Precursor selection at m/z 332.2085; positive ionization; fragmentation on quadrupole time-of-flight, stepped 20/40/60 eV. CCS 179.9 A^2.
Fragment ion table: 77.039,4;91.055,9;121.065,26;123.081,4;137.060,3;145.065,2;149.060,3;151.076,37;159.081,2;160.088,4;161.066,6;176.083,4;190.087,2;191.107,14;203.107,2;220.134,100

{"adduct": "[M+H]+", "candidate_formulas": "C9H27ClFN9O (+0.3 ppm), C17H25N5O2 (+1.2 ppm), C12H26ClN9 (+3.8 ppm), C16H29NO6 (+5.2 ppm), C14H29N5O2S (-9.0 ppm); 17 CHNOPSFCl formulas within 10 ppm", "formula": "C17H25N5O2", "fragments": "220.134 C13H18NO2+, 191.107 C12H15O2+, 151.076 C9H11O2+, 121.065 C8H9O+, 91.055 C7H7+", "smiles": "CCCn1nnnc1CN1CCCC1c1cc(OC)ccc1OC"}
